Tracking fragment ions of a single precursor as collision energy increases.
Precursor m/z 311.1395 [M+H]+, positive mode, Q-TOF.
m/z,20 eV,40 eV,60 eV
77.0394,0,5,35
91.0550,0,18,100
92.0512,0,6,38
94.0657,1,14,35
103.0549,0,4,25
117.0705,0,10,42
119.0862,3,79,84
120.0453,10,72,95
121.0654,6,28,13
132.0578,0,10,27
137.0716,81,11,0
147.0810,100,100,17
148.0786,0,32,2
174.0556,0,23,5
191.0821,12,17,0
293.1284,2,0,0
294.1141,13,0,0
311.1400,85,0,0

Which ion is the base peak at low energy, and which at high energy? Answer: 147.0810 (C10H11O+) and 91.0550 (C7H7+), respectively.
1. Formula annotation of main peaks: 294.1141 C18H16NO3+, 191.0821 C10H11N2O2+, 174.0556 C10H8NO2+, 148.0786 C9H10NO+, 147.0810 C10H11O+, 137.0716 C7H9N2O+, 132.0578 C9H8O+, 121.0654 C8H9O+
2. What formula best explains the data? C18H18N2O3
3. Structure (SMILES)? C(=O)(Nc1ccc(C(N)=O)cc1)C1CCc2cc(C)ccc2O1
